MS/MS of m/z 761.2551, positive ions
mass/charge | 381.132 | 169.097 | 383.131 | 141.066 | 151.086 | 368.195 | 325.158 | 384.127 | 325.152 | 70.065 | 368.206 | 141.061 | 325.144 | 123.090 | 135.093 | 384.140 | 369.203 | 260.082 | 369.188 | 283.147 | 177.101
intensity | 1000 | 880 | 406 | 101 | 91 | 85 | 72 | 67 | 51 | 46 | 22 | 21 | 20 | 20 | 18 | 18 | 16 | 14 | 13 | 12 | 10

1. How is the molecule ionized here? [2M+H]+
2. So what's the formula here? C17H21ClN4O4
3. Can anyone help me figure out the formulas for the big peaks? 381.132 C17H22ClN4O4+, 70.065 C4H8N+
4. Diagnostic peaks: 70.065 = pyrrolinium (proline/pyrrolidine immonium)
5. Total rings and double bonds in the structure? 9
6. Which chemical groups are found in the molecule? amide, methoxy, primary amine, benzene ring, pyrrolidine, aryl chloride
7. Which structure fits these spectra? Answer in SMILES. COc1cc(-c2noc(CCC(=O)N3CCC(N)C3)n2)cc(Cl)c1OC
8. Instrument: Bruker timsTOF Pro 2
9. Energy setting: stepped 20/40/60 eV
10. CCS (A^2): 254.4
